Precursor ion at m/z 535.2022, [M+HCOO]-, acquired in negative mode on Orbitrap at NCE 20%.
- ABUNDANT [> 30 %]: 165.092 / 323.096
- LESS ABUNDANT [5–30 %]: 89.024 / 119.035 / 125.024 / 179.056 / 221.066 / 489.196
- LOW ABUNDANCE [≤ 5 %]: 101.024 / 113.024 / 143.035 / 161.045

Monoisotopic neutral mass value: 490.2050
Formula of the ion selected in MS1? C23H35O14-
Write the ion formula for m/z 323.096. C12H19O10-
Product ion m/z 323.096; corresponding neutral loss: C11H16O4
Anything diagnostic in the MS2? 113.024 = hexuronic-acid or hexose ring fragment
Chemical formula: C22H34O12
How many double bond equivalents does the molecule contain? 6
Is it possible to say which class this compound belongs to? Organic oxygen compounds > Organooxygen compounds > Carbohydrates and carbohydrate conjugates
Natural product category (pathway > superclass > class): Terpenoids; Monoterpenoids
Which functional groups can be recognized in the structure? ester; alcohol; glycoside
Best-matching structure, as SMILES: CC1=C(C(=O)OC2OC(COC3OC(CO)C(O)C(O)C3O)C(O)C(O)C2O)C(C)(C)CC=C1
What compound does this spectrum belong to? jasminoside R
